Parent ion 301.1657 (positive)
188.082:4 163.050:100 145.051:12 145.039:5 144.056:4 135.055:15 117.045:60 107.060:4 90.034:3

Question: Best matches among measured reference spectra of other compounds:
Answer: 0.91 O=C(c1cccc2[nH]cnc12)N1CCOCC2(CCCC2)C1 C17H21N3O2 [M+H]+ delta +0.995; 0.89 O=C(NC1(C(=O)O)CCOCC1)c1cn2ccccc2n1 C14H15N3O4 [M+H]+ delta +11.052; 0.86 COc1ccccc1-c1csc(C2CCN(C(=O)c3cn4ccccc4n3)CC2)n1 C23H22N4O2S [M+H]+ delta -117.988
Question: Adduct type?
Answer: [M+H]+
Question: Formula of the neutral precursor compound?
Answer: C16H20N4O2
Question: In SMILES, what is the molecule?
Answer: CC(C)CC1C(=O)NCCN1C(=O)c1cc2cnccc2[nH]1
Question: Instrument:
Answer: Orbitrap ID-X
Question: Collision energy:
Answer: NCE 60
